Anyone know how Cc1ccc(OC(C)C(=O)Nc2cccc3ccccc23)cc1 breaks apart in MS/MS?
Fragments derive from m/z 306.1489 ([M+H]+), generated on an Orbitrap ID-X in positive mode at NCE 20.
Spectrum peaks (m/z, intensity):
135.081 : 1.000 (C9H11O+) / 144.081 : 0.239 (C10H10N+) / 155.086 : 0.154 / 170.097 : 0.036 (C12H12N+) / 198.093 : 0.386 (C13H12NO+) / 199.100 : 0.088 (C13H13NO+) / 246.089 : 0.046 / 306.150 : 0.099 (C20H20NO2+)
